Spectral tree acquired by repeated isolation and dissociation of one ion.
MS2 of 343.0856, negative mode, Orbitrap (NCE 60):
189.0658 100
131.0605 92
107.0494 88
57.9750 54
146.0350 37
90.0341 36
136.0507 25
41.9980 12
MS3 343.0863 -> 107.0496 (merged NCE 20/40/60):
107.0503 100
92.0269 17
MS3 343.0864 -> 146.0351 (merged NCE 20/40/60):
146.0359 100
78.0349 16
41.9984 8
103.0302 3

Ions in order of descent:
C16H15N4O3S- -(C9H8N4O2S)-> C7H7O-
Q: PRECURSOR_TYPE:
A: [M-H]-
Q: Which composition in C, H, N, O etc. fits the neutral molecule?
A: C16H16N4O3S
Q: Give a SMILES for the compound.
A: Cc1cccc(OCC(=O)NC(=S)NNC(=O)c2ccncc2)c1
Q: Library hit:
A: N-[(2-isonicotinoylhydrazino)carbothioyl]-2-(3-methylphenoxy)acetamide
